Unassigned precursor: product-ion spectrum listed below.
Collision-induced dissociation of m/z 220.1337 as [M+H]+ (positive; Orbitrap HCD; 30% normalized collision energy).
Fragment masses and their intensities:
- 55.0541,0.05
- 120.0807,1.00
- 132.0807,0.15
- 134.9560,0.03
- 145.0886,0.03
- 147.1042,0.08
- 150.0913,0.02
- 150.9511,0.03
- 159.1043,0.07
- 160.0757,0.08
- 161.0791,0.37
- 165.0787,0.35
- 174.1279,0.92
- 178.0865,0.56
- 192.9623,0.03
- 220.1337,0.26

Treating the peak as [M+H]+ leaves a neutral of 220.1337 - 1.0073 = 219.1264 Da.
Candidates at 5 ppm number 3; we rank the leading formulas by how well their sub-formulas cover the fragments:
C13H17NO2 +2.3 ppm, 88%
C6H17N7S -0.9 ppm, 25%
C10H18FNO3 -3.0 ppm, 1%
m/z 120.0807 -> C8H10N+ (from C13H17NO2); no match within C6H17N7S.
C13H17NO2 was retained as the molecular formula: +2.3 ppm, RDBE 6, best fragment agreement.
Fragment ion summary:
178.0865 C10H12NO2+, loss of C3H6
174.1279 C12H16N+, loss of formic acid (or H2O + CO) (CH2O2)
165.0787 C9H11NO2+, loss of C4H7
160.0757 C10H10NO+, loss of C3H8O
159.1043 C11H13N+, loss of C2H5O2
147.1042 C10H13N+, loss of C3H5O2
132.0807 C9H10N+, loss of C4H8O2
120.0807 C8H10N+, loss of C5H8O2
55.0541 C4H7+, loss of C9H11NO2
Rough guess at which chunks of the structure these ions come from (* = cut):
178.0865 *CNc1ccc(C(C)C(=O)O)cc1
174.1279 *C(C)c1ccc(NCC(=C)C)cc1
165.0787 *Nc1ccc(C(C)C(=O)O)cc1
160.0757 *CNc1ccc(C(C)C(*)=O)cc1
Name: alminoprofen; Formula: C13H17NO2; SMILES: C=C(C)CNc1ccc(C(C)C(=O)O)cc1
